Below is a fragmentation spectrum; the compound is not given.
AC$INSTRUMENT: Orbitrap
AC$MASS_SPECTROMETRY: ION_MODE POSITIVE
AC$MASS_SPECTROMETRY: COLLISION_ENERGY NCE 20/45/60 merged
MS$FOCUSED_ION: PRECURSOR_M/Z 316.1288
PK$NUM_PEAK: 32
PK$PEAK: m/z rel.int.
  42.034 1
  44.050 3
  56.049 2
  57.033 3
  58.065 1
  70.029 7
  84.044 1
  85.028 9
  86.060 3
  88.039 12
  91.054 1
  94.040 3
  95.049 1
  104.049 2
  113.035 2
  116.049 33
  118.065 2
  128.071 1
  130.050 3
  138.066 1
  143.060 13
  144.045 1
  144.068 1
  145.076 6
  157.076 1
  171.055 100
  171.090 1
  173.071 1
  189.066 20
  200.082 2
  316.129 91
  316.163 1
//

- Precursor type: [M+H]+
- Formula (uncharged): C16H17N3O4
- Please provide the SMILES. O=C(O)CC1CN(C(=O)c2cncn2-c2ccccc2)CCO1
